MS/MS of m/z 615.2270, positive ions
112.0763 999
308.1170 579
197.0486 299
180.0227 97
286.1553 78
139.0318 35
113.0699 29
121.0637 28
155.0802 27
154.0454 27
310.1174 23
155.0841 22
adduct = [2M+H]+
formula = C15H18ClN3O2
rdbe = 8
smiles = CCN1CC(NC(=O)N2Cc3ccc(Cl)cc3C2)CC1=O
name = 5-chloro-N-(1-ethyl-5-oxopyrrolidin-3-yl)-2,3-dihydro-1H-isoindole-2-carboxamide
instrument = Bruker timsTOF Pro 2
collision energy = 40 eV
ccs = 235.6
